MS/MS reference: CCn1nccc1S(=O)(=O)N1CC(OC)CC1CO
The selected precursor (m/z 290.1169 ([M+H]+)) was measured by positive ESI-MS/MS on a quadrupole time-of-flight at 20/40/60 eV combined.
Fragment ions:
80.050 16 C5H6N+
82.066 12 C5H8N+
97.077 13 C5H9N2+
98.061 10 C5H8NO+
113.084 30 C6H11NO+
130.992 25 C3H3N2O2S+
159.023 18 C5H7N2O2S+
162.023 10 C5H8NO3S+
177.034 9
240.081 12 C10H14N3O2S+
272.107 18 C11H18N3O3S+
290.118 100 C11H20N3O4S+
CCS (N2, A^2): 160.7
